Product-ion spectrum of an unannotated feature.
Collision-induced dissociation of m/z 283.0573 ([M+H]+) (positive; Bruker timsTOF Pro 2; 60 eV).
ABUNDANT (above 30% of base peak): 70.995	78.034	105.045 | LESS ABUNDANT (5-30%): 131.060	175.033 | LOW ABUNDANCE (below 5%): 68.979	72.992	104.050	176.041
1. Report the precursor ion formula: C12H15N2O2S2+
2. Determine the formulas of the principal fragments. 175.033 C9H7N2S+, 78.034 C5H4N+, 70.995 C3H3S+
3. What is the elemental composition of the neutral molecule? C12H14N2O2S2
4. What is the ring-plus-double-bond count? 7
5. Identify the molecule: 3-({[2-(pyridin-2-yl)-1,3-thiazol-4-yl]methyl}sulfanyl)propane-1,2-diol
6. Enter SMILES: OCC(O)CSCc1csc(-c2ccccn2)n1
